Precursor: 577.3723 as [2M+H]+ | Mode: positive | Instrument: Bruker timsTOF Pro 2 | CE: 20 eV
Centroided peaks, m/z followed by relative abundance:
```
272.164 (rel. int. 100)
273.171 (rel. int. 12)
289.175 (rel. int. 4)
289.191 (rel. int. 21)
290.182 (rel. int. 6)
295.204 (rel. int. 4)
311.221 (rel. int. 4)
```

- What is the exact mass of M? 288.1838
- Predicted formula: C17H24N2O2
- Exercise: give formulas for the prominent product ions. 289.191 C17H25N2O2+; 272.164 C17H22NO2+
- SMILES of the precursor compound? NC(=O)CN(CCC1CCCCC1)C(=O)c1ccccc1
- Putative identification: 2-[N-(2-cyclohexylethyl)-1-phenylformamido]acetamide
